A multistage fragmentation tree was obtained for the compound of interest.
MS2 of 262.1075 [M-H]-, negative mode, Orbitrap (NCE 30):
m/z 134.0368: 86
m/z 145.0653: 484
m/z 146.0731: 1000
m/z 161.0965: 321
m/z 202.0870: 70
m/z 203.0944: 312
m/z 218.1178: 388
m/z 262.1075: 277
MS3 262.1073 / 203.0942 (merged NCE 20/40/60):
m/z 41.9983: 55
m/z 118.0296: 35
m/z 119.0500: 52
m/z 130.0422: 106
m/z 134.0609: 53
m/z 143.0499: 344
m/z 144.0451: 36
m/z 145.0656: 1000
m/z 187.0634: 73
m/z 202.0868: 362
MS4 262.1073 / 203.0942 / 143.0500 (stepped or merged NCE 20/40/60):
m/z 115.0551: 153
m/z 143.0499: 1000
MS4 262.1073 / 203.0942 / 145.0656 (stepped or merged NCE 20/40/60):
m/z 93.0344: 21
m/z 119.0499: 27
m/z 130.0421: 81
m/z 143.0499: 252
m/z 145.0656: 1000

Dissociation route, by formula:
C14H16NO4-, minus C2H3O2 gives C12H13NO2-, minus C2H6NO gives C10H7O-
C14H16NO4-, minus C2H3O2 gives C12H13NO2-, minus C2H4NO gives C10H9O-
1. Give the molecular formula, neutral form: C14H17NO4
2. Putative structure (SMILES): COc1ccc(C2C(C(=O)O)CCC(=O)N2C)cc1
